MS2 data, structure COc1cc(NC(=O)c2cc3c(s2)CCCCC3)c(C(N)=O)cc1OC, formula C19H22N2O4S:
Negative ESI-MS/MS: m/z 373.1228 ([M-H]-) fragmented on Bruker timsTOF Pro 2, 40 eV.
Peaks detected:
147.020:12 151.059:40 163.014:17 191.010:63 206.034:68 297.071:9 299.086:14 300.071:54 325.065:25 340.088:17 343.076:100 358.099:17
Ion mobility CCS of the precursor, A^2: 198.6
